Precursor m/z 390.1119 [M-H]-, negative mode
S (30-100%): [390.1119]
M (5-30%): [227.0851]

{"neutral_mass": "391.1202", "formula": "C18H21N3O5S", "fragments": "227.0851 C10H15N2O2S-", "groups": "amide; sulfonamide; benzene ring; piperidine", "smiles": "Cn1cc(S(=O)(=O)N2CCCCC2)cc1C(=O)Nc1ccc2c(c1)OCO2", "instrument": "Orbitrap ID-X", "collision_energy": "20% (normalized)"}
